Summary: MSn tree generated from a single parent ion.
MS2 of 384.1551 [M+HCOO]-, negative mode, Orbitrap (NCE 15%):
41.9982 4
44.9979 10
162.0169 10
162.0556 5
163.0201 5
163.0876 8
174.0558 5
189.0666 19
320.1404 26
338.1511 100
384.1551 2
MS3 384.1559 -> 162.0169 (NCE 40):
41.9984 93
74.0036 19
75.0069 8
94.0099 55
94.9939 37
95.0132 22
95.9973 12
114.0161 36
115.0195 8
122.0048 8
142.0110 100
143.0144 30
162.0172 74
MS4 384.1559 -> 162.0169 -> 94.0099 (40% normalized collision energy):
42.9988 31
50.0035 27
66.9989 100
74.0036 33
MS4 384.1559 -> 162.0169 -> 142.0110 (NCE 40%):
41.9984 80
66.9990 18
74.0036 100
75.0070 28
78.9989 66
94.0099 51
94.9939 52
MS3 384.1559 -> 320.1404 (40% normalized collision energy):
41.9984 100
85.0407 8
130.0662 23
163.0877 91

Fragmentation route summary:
C20H22N3O5- -(CH4O3)-> C19H18N3O2-
Which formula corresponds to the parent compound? C19H21N3O3
SMILES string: O=C(NCCNC(=O)c1ccccc1)NC1c2ccccc2CC1O
